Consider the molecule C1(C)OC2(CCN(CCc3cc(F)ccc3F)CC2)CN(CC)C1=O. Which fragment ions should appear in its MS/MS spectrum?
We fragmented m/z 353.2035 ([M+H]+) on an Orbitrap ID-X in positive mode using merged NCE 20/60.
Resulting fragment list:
```
58.0650 3 <C3H8N+>
91.0541 7 <C7H7+>
96.0806 9 <C6H10N+>
112.1120 6 <C7H14N+>
119.0491 5 <C8H7O+>
121.0448 52 <C8H6F+>
129.0448 9
141.0512 100 <C8H7F2+>
170.0780 14 <C9H10F2N+>
236.1256 4 <C14H16F2N+>
353.2038 54 <C19H27F2N2O2+>
```
